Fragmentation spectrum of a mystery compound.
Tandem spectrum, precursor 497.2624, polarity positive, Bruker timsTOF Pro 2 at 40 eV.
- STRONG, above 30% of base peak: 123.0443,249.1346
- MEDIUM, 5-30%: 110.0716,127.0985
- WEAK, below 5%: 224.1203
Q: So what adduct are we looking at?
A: [2M+H]+
Q: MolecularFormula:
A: C12H16N4O2
Q: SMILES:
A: Cc1coc(C)c1C(=O)NCc1nnc(C)n1C
